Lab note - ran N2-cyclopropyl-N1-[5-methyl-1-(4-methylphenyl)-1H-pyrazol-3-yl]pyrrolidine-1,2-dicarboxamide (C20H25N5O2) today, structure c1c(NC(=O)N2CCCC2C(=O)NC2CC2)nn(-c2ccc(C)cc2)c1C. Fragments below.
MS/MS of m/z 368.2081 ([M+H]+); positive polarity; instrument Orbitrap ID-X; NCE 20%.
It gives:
- medium (5-30%): 70.0652 [C4H8N+] 311.1505 [C17H19N4O2+]
- large (>30%): 155.1180 [C8H15N2O+] 214.0978 [C12H12N3O+]
